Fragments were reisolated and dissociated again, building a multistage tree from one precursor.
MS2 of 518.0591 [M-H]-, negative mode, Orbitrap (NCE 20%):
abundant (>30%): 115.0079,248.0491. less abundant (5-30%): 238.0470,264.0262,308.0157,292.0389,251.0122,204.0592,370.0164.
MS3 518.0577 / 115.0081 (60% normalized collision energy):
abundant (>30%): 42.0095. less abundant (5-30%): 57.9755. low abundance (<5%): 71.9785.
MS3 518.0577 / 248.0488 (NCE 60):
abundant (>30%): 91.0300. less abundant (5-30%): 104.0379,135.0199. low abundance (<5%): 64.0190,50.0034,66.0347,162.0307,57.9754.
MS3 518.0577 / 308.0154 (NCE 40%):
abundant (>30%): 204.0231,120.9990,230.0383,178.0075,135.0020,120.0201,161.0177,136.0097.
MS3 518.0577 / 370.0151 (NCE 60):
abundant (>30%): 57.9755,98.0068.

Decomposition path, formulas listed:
C16H20N7O7S3-, minus C14H17N3O7S2 gives C2H3N4S-
{"formula": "C16H21N7O7S3", "class": "Lactams / Beta lactams", "smiles": "COC1(NC(=O)CSCC(N)C(=O)O)C(=O)N2C(C(=O)O)=C(CSc3nnnn3C)CSC21", "name": "Cefminox"}
